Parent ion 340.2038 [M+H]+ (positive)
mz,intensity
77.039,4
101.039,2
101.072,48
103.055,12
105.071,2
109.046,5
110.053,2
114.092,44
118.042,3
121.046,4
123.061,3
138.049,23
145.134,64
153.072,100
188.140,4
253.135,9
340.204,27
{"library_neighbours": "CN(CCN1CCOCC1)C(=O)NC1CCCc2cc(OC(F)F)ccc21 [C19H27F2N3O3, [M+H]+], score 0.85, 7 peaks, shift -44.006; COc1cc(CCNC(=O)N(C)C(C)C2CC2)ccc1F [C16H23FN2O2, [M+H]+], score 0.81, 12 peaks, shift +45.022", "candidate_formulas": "C19H30ClNO2 (0.0 ppm), C17H26FN3O3 (+2.1 ppm), C15H23F2N7 (-5.2 ppm), C15H26ClN7 (+8.0 ppm), C12H24F3N7O (-8.6 ppm); 30 CHNOPSFCl formulas within 10 ppm", "formula": "C17H26FN3O3", "fragments": "253.135 C13H18FN2O2+; 153.072 C9H10FO+; 145.134 C7H17N2O+; 121.046 C8H6F+; 114.092 C6H12NO+; 109.046 C7H6F+; 101.072 C4H9N2O+; 77.039 C6H5+", "smiles": "O=C(NC(C)c1ccc(OC)c(F)c1)N(C)CCN1CCOCC1", "instrument": "Bruker timsTOF Pro 2", "collision_energy": "20/40/60 eV combined", "ccs": "176.2"}
